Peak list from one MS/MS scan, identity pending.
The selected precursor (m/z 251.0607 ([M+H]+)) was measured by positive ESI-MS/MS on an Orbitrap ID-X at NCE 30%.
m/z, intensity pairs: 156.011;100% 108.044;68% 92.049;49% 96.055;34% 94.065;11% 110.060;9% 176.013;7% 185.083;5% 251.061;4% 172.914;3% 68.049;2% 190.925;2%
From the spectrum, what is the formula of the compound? C10H10N4O2S. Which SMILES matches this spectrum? Nc1ccc(S(=O)(=O)Nc2ncccn2)cc1. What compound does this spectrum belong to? sulfadiazine.
